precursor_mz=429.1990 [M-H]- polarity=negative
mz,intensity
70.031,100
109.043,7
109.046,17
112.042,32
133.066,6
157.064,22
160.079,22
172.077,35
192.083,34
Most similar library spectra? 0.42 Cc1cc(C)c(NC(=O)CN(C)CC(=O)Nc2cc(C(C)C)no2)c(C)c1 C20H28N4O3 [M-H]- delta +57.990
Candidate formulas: C20H32F5O2P (+0.6 ppm), C17H36FN2O5PS (-0.9 ppm), C27H27FN2O2 (+1.4 ppm), C22H36ClO4P (+5.4 ppm), C32H27F (-7.9 ppm); 128 CHNOPSFCl formulas within 10 ppm
MolecularFormula: C27H27FN2O2
Which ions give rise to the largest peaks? 192.083 C11H11FNO-, 172.077 C11H10NO-, 157.064 C11H9O-, 109.046 C7H6F-, 70.031 C3H4NO-
What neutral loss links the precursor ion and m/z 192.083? C16H15NO
Groups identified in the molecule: amide, lactam, benzene ring, aryl fluoride
Identify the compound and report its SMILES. O=C(NCCc1ccc(F)cc1)C1CCC(=O)N(Cc2ccccc2)C1c1ccccc1
Instrument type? Bruker timsTOF Pro 2
Which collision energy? 60 eV
Collision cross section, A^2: 205.9
